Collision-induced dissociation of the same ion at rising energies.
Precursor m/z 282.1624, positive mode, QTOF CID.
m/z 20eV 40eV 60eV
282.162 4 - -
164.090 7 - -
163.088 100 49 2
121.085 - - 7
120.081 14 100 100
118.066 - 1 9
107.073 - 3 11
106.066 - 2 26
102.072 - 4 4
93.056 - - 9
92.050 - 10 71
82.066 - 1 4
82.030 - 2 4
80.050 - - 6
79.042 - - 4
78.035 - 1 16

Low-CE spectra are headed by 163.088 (C6H12FN2O2+); high-CE spectra are headed by 120.081 (C5H11FNO+).
- Which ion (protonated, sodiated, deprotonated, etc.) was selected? [M+H]+
- Which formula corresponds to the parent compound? C14H20FN3O2
- Top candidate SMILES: CC(CNC(=O)N1CC(F)CC1CO)c1ccccn1
